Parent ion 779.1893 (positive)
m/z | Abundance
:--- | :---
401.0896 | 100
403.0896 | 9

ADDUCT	[2M+Na]+
NEUTRAL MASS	378.0998
FORMULA	C16H18N4O5S
INSTRUMENT	Bruker timsTOF Pro 2
COLLISION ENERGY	60 eV
CCS	270.1
